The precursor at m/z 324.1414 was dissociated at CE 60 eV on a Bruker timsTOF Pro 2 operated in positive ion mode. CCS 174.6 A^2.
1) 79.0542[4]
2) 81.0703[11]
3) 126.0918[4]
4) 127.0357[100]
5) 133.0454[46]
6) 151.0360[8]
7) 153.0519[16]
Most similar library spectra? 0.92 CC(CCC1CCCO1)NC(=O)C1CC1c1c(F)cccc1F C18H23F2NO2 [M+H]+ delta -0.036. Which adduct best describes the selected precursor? [M+H]+. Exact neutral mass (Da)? 323.1333. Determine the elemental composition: C17H19F2NO3. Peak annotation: 153.0519 C9H7F2+; 151.0360 C9H5F2+; 133.0454 C9H6F+; 127.0357 C7H5F2+; 81.0703 C6H9+. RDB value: 8. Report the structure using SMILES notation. O=C(O)C1CCC(NC(=O)C2CC2c2c(F)cccc2F)CC1. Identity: 4-[2-(2,6-difluorophenyl)cyclopropaneamido]cyclohexane-1-carboxylic acid.
